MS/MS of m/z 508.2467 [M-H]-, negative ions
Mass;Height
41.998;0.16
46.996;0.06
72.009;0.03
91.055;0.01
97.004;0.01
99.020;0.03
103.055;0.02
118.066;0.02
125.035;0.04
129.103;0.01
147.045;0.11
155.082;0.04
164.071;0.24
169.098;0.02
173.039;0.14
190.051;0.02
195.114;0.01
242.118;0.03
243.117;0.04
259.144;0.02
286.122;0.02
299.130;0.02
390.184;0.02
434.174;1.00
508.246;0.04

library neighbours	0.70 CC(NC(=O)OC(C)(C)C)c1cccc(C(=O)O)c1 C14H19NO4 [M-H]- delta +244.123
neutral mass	509.2560
candidate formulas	C16H38F3N9O2S2 (-0.4 ppm), C19H37FN7O6P (+2.5 ppm), C25H39N3O6S (-3.9 ppm), C23H41ClF5NOS (+4.4 ppm); 108 CHNOPSFCl formulas within 5 ppm
formula	C25H39N3O6S
fragments	434.174 C21H28N3O5S-; 173.039 C6H9N2O2S-; 164.071 C9H10NO2-; 147.045 C9H7O2-; 41.998 CNO-
class	Organic acids and derivatives > Carboxylic acids and derivatives > Amino acids, peptides, and analogues
name	Boc-Met-Leu-Phe-OH
smiles	CSCCC(NC(=O)OC(C)(C)C)C(=O)NC(CC(C)C)C(=O)NC(Cc1ccccc1)C(=O)O
instrument	Orbitrap ID-X, MSn scans merged into one pseudo-MS2
collision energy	merged NCE 15/20/40/60
